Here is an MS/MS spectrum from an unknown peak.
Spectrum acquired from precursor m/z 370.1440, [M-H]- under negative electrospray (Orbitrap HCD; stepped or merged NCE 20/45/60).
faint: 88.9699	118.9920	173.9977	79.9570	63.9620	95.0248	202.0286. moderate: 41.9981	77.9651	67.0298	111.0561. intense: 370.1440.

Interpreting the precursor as [M-H]- gives M = 370.1440 + 1.0073, i.e. 371.1513 Da.
Only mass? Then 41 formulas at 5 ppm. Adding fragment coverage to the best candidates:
C14H27F2N3O2S2 0.0 ppm, 95%
C16H25N3O5S -0.6 ppm, 100%
C11H26ClN7O3S +1.7 ppm, 100%
C10H26N7O4PS +2.2 ppm, 100%
C13H26FN3O6S -3.7 ppm, 100%
Fragment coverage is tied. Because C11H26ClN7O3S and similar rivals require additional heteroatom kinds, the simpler C16H25N3O5S is chosen (-0.6 ppm; RDBE 6).
Fragment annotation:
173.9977 C4H4N3O3S-, loss of C12H20O2
118.9920 C2H3N2O2S-, loss of C14H21NO3
111.0561 C5H7N2O-, loss of C11H17NO4S
79.9570 O3S-, loss of C16H24N3O2
77.9651 NO2S-, loss of C16H24N2O3
67.0298 C3H3N2-, loss of C13H21NO5S
41.9981 CNO-, loss of C15H24N2O4S; cyanate
Candidate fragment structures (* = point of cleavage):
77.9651 *NS(*)(=O)=O
So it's CC(C)C1CC(CC(=O)NS(=O)(=O)c2cnn3c2OCCC3)CCO1, which fits C16H25N3O5S.
